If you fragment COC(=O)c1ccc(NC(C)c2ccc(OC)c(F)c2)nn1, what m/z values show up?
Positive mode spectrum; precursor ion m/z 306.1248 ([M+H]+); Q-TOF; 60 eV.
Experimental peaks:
# High [above 30% of base peak]
77.039 94.040 103.054 109.045 138.048 153.071
# Mid [5-30%]
67.029 101.039
Ion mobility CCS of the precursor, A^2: 173.6
